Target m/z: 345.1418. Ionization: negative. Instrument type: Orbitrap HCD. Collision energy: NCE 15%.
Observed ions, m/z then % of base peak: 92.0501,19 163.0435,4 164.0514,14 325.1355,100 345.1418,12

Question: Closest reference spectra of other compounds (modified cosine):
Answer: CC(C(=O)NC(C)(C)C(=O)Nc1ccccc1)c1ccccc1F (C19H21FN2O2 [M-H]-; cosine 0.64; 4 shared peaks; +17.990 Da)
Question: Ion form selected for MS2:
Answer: [M-H]-
Question: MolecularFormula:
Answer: C19H20F2N2O2
Question: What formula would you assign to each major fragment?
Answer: 325.1355 C19H18FN2O2-; 164.0514 C9H7FNO-; 92.0501 C6H6N-
Question: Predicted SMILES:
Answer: CC(C(=O)NC(C)(C)C(=O)Nc1ccccc1)c1c(F)cccc1F
